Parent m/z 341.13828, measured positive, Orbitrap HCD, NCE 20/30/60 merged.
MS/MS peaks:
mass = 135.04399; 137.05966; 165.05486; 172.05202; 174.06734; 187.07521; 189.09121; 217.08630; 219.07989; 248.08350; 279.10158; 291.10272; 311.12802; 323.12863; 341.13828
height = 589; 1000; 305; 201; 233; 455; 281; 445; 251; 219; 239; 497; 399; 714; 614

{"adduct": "[M+H-H2O]+", "formula": "C20H22O6", "class": "Lipids and lipid-like molecules > Fatty Acyls > Fatty acid esters", "name": "Deoxypumilin", "smiles": "C=C1C(=O)OC2C3C(C)=CC(=O)C3=C(C)C(OC(=O)C(C)=CC)C(O)C12", "reported_from": "Blainvillea acmella"}
